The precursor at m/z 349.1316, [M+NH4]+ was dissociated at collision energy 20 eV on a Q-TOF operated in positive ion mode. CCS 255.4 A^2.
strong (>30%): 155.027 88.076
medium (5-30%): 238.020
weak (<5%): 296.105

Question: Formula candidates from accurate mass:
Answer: C13H15F2N3O5 (-0.6 ppm), C18H18ClNO3 (+0.8 ppm), C17H18NO4P (+1.3 ppm), C12H16F2N5O2P (-9.6 ppm); 70 CHNOPSFCl formulas within 10 ppm
Question: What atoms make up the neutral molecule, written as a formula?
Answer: C18H18ClNO3
Question: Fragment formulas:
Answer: 155.027 C8H8ClO+
Question: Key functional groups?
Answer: imide, methoxy, benzene ring, aryl chloride
Question: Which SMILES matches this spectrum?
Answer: COc1cccc(CN2C(=O)C3C4C=CC(CC4)C3C2=O)c1Cl
